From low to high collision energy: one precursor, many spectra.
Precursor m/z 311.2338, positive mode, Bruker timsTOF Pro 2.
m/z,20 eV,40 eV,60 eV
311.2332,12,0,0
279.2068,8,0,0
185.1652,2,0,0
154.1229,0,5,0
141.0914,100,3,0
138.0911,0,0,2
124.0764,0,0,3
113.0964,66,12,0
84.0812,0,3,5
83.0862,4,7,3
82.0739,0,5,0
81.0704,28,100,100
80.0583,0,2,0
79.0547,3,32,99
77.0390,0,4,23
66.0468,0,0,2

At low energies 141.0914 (C8H13O2+) dominates the spectrum; 81.0704 (C6H9+) does so at high energies.
Q: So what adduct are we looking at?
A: [M+H]+
Q: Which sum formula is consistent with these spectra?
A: C17H30N2O3
Q: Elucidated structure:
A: C(C)(C)C(=O)N1CCCN(C(=O)C2(CCOC)CCC2)CC1
